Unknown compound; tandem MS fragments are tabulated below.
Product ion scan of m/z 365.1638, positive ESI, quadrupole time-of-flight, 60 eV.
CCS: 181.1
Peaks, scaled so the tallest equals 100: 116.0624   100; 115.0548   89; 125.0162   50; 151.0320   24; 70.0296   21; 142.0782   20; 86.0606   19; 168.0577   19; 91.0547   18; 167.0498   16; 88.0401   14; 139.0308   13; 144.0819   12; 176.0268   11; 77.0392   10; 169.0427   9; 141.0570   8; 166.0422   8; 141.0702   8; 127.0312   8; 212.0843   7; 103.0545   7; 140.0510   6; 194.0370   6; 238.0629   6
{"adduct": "[M+H]+", "formula": "C19H25ClN2O3", "rdbe": "8", "smiles": "C=CC1OCCC1CNC(=O)N1CCOC(c2cccc(Cl)c2)C1C", "name": "(2RS&,3RS&)-2-(3-chlorophenyl)-N-{[(2RS,3RS)-2-ethenyloxolan-3-yl]methyl}-3-methylmorpholine-4-carboxamide"}
